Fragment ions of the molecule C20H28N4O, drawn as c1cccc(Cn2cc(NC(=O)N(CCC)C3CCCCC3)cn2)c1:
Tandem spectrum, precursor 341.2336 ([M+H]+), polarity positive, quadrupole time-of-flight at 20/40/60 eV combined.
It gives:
```
- [65.0390 2]
- [83.0859 4]
- [91.0547 100]
- [122.0353 3]
- [142.1597 9]
- [168.1389 3]
- [174.1030 2]
- [200.0826 28]
- [259.1559 7]
- [341.2344 34]
```
CCS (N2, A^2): 197.0
